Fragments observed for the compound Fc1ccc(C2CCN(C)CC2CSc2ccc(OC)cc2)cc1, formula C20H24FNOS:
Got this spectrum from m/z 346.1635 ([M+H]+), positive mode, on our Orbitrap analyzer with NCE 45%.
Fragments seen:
+++ [over 30%]: 58.0651 [C3H8N+] / 84.0808 [C5H10N+] / 206.1342 [C13H17FN+] | ++ [5 to 30%]: 44.0495 [C2H6N+] / 70.0651 [C4H8N+] / 116.0529 [C5H10NS+] / 153.0370 [C8H9OS+] / 192.1185 [C12H15FN+] / 238.1062 [C13H17FNS+] / 346.1638 [C20H25FNOS+] | + [up to 5%]: 96.0808 [C6H10N+] / 109.0449 [C7H6F+] / 111.1043 [C7H13N+] / 204.1186 [C13H15FN+]
